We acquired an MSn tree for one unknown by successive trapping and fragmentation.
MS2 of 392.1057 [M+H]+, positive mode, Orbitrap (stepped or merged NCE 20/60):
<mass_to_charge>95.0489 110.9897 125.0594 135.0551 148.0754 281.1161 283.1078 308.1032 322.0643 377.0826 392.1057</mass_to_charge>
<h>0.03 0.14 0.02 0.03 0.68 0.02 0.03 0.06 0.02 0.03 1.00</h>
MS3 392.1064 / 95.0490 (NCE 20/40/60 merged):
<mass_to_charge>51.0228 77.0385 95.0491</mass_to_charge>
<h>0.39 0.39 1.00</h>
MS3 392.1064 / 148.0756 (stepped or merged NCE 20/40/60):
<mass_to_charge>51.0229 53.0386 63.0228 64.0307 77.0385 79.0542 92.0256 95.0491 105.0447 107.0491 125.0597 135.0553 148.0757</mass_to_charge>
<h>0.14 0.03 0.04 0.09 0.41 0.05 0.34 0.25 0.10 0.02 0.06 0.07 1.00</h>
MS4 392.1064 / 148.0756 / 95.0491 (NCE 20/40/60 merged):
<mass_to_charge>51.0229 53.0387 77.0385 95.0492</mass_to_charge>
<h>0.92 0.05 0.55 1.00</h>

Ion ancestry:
C21H18N3O3S+, minus C15H11N3O2S gives C6H7O+
Which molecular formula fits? C21H17N3O3S
SMILES: COc1ccc(-n2c(C)nc3ccc(NC(=O)c4cccs4)cc3c2=O)cc1
